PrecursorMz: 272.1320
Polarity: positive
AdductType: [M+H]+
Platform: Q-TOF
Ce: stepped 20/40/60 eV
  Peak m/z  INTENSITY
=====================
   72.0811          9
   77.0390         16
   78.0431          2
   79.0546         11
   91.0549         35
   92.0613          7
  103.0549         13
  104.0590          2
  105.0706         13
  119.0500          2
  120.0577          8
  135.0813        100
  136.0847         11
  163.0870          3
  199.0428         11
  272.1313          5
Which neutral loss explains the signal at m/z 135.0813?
C4H11NO2S
Any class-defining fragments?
77.0390 = phenyl
Best-fit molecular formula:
C13H21NO3S
Assigned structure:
CCN(CC)S(=O)(=O)c1cc(OC)c(C)cc1C
